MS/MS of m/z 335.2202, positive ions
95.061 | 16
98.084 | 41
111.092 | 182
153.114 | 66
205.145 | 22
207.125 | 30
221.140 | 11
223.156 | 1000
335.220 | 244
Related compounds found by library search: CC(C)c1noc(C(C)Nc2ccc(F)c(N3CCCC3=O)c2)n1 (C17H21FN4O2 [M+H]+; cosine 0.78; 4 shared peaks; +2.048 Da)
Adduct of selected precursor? [M+H]+
Formula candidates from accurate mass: C21H31FS (-0.4 ppm), C16H26N6O2 (+3.6 ppm), C11H27ClN10 (+6.1 ppm); 20 CHNOPSFCl formulas within 10 ppm
Empirical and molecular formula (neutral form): C16H26N6O2
Rings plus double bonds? 7
Proposed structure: C(c1noc(CCC)n1)N1CCN(Cc2noc(CCC)n2)CC1
Instrument: Bruker timsTOF Pro 2
Collision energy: 20 eV
Collision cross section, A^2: 188.7
